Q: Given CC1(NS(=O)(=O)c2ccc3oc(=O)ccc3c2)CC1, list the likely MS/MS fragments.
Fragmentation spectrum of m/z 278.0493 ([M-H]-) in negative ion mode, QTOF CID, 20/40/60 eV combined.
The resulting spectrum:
77.9651 3 NO2S-
117.0343 5 C8H5O-
131.0498 9
145.0294 62 C9H5O2-
159.0456 2
170.0247 8
171.0450 3
172.0768 4
173.0606 7
198.0558 3
199.0645 2
208.9911 19 C9H5O4S-
212.0716 5
214.0876 15
233.9868 5 C10H4NO4S-
249.0102 8 C11H7NO4S-
278.0495 100 C13H12NO4S-
